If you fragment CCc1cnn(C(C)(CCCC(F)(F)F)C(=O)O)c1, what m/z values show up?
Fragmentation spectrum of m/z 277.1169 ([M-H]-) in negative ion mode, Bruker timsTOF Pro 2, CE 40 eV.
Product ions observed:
{"msms": [[80.0379,120],[95.0623,1000],[173.1076,25]]}
